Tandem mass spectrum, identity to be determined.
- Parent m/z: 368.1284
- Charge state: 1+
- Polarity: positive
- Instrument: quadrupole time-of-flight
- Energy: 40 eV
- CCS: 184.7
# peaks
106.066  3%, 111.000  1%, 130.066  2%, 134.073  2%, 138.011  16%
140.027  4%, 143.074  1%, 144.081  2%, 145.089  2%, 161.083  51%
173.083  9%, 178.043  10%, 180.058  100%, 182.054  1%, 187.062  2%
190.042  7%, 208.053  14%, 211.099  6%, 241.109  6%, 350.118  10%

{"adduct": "[M+H]+", "neutral_mass": "367.1200", "neutral_losses": "H2O (water) to 350.118", "formula": "C19H18ClN5O", "rdbe": "13", "smiles": "O=C(Nc1c[nH]nc1-c1ccccn1)C1CCN(c2ccccc2Cl)C1"}
